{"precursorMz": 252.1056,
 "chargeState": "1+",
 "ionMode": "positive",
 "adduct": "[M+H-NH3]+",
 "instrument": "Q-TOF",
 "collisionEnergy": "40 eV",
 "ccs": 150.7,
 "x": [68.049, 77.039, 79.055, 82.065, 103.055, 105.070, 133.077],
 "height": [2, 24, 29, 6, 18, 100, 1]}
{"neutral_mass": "268.1245", "formula": "C13H20N2O2S", "diagnostic_ions": "77.039 = phenyl", "smiles": "Cc1ccc(S(=O)(=O)N2CCC(N)CC2)c(C)c1"}
